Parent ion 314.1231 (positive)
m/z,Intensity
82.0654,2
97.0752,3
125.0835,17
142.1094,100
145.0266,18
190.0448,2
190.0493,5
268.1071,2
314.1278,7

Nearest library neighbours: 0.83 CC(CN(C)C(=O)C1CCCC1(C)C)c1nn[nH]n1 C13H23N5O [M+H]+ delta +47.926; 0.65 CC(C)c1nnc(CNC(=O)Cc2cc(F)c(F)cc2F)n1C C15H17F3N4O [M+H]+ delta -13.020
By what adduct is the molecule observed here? [M+H]+
So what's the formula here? C13H14F3N5O
Determine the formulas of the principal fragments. 190.0493 C8H7F3NO+, 145.0266 C7H4F3+, 142.1094 C5H12N5+
Proposed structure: CCCC(NC(=O)Cc1cc(F)c(F)cc1F)c1nnn[nH]1
Instrument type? Bruker timsTOF Pro 2
Collision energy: 20 eV
Collision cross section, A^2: 166.3
